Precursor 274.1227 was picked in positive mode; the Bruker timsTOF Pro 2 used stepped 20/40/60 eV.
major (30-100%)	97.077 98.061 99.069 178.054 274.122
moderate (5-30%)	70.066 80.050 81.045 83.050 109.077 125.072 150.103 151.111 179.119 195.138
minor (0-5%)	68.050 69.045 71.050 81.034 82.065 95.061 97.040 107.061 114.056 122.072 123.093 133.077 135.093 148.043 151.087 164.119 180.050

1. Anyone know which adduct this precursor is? [M+H]+
2. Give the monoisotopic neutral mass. 273.1147
3. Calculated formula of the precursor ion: C11H20N3O3S+
4. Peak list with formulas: 195.138 C10H17N3O+; 179.119 C10H15N2O+; 178.054 C6H12NO3S+; 109.077 C6H9N2+; 99.069 C5H9NO+; 98.061 C5H8NO+; 97.077 C5H9N2+; 70.066 C4H8N+
5. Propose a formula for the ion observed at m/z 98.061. C5H8NO+
6. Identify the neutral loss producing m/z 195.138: CH3O2S
7. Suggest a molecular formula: C11H19N3O3S
8. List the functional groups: sulfonamide; pyrazole
9. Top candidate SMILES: CCn1cc(C2OCCCC2NS(C)(=O)=O)cn1
